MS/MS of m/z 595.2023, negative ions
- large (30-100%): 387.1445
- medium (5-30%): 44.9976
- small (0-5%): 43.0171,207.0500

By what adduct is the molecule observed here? [M+HCOO]-. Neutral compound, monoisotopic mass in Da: 550.2050. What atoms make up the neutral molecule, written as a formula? C27H34O12. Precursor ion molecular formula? C28H35O14-. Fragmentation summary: 387.1445 C21H23O7-, 44.9976 CHO2-. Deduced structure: COc1ccc(CC2COC(=O)C2(O)Cc2ccc(OC3OC(CO)C(O)C(O)C3O)c(OC)c2)cc1OC. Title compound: Tracheloside. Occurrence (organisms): Trachelospermum asiaticum, Carthamus tinctorius, Trachelospermum jasminoides, Trachelospermum axillare, among others. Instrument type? Orbitrap ID-X. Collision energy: NCE 20%.
